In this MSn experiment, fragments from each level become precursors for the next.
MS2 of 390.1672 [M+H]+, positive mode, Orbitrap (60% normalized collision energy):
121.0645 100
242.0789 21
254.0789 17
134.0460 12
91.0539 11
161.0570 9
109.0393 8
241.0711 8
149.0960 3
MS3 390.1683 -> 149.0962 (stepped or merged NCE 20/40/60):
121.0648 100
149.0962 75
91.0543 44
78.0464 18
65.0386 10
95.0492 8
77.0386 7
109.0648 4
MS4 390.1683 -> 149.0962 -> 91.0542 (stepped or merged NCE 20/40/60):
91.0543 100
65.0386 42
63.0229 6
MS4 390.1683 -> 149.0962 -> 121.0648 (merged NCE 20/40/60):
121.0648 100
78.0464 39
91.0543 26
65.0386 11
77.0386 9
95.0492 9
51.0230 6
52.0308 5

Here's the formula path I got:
C20H20N7O2+ -(C10H7N7O)-> C10H13O+ -(C3H6O)-> C7H7+
C20H20N7O2+ -(C10H7N7O)-> C10H13O+ -(C2H4)-> C8H9O+
FORMULA	C20H19N7O2
CLASS	Triazolopyrimidines
SMILES	COc1ccc(CCCn2ncc3c2nc(N)n2nc(-c4ccco4)nc32)cc1
